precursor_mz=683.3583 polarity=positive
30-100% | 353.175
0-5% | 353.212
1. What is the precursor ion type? [2M+Na]+
2. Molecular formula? C18H23FN4O
3. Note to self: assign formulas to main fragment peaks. 353.175 C18H23FN4NaO+
4. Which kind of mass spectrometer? Bruker timsTOF Pro 2
5. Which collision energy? 40 eV
6. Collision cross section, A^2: 254.0
